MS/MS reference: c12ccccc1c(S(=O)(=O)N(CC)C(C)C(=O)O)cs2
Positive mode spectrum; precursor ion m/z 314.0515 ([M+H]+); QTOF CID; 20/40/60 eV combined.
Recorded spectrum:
>30%	89.0388,121.0110,133.0112 [C8H5S+],149.0063,196.9733 [C8H5O2S2+],268.0469 [C12H14NO2S2+]
5-30%	72.0809 [C4H10N+]
<5%	135.0268 [C8H7S+]
